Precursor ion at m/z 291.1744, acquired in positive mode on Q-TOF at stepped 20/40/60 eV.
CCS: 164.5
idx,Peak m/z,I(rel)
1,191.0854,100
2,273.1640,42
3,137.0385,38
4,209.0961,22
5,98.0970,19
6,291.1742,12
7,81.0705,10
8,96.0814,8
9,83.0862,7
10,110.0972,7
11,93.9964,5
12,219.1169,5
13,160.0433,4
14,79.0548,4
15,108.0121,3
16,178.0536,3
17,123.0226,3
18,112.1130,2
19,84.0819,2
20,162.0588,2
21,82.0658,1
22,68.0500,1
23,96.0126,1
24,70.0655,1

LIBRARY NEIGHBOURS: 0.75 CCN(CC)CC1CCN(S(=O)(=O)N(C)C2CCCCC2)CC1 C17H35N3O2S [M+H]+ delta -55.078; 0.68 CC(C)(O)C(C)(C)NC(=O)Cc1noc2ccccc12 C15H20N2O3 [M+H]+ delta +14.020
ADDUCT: [M+H]+
CANDIDATE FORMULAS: C13H23F5O (+0.7 ppm), C13H26N2O3S (+2.4 ppm), C16H22F4 (+4.7 ppm), C14H19FN6 (+5.5 ppm); 13 CHNOPSFCl formulas within 10 ppm
FORMULA: C13H26N2O3S
PRECURSOR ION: C13H27N2O3S+
FRAGMENTS: 273.1640 C13H25N2O2S+, 209.0961 C7H17N2O3S+, 191.0854 C7H15N2O2S+, 98.0970 C6H12N+, 81.0705 C6H9+
SMILES: CN(C1CCCCC1)S(=O)(=O)N1CCCC(O)CC1
